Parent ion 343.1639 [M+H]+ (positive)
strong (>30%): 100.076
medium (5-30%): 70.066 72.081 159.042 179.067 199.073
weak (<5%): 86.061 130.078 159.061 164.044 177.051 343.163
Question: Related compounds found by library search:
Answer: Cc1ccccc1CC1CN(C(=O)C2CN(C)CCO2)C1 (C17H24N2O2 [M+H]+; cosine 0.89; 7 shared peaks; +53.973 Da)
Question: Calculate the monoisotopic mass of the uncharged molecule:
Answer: 342.1555
Question: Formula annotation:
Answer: C17H21F3N2O2
Question: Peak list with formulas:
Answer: 199.073 C11H10F3+, 159.061 C11H8F+, 159.042 C8H6F3+, 130.078 C10H10+, 100.076 C5H10NO+, 72.081 C4H10N+, 70.066 C4H8N+
Question: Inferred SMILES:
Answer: FC(F)(F)c1ccc(C2CC(NC(=O)C3CN(C)CCO3)C2)cc1
Question: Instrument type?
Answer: Bruker timsTOF Pro 2
Question: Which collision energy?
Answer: 40 eV
